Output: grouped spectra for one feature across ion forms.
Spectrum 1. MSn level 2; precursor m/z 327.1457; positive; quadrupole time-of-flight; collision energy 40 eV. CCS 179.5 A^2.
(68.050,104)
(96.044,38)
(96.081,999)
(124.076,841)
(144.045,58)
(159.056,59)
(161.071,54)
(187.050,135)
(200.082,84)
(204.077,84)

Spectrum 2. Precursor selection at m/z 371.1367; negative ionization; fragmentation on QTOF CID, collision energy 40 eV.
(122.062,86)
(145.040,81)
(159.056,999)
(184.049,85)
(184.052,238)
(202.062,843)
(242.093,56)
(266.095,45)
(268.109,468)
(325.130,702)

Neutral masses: 326.1384 from 327.1457 as [M+H]+; 326.1385 from 371.1367 as [M+HCOO]-.
{"formula": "C17H18N4O3", "fragments": "from the [M+HCOO]- precursor, 325.130 C17H17N4O3-, 268.109 C15H14N3O2-, 202.062 C10H8N3O2-, 184.052 C10H6N3O-, 159.056 C9H7N2O-", "name": "N-(1-cyclopropyl-5-oxopyrrolidin-3-yl)-3-(5-methyl-1,3,4-oxadiazol-2-yl)benzamide", "smiles": "Cc1nnc(-c2cccc(C(=O)NC3CC(=O)N(C4CC4)C3)c2)o1"}
